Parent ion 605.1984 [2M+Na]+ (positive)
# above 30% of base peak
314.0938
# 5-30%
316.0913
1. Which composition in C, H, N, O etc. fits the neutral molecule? C14H17N3O2S
2. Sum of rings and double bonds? 8
3. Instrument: Bruker timsTOF Pro 2
4. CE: 20 eV
5. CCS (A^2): 247.9
